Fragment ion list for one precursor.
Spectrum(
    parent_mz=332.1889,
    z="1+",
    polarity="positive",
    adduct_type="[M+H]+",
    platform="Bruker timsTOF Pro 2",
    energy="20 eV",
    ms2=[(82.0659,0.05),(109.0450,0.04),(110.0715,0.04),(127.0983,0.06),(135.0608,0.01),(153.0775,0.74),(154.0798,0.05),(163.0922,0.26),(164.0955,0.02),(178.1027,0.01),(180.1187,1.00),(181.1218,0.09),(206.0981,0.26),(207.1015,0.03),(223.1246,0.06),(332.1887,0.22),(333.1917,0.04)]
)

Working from [M+H]+: M = 332.1889 - 1.0073 = 331.1816 Da.
Within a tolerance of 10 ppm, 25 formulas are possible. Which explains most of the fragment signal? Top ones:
C14H23F2N5O2 -1.1 ppm, 84%
C9H24ClF2N9 +1.5 ppm, 64%
C17H22FN5O +2.4 ppm, 93%
C14H26FN5OS -7.8 ppm, 84%
Most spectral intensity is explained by C17H22FN5O; it sits at +2.4 ppm with RDBE 9.
Explaining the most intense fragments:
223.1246 C12H16FN2O+, loss of C5H7N3
206.0981 C12H13FNO+, loss of C5H10N4
180.1187 C11H15FN+, loss of C6H8N4O
163.0922 C11H12F+, loss of C6H11N5O
153.0775 C6H9N4O+, loss of C11H14FN
127.0983 C5H11N4+, loss of C12H12FNO
110.0715 C5H8N3+, loss of C12H15FN2O
109.0450 C7H6F+, loss of C10H17N5O; fluorobenzyl
82.0659 C5H8N+, loss of C12H15FN4O
Match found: C17H22FN5O / CCn1cc(CNC(=O)N2CC(C)CC2c2cccc(F)c2)nn1
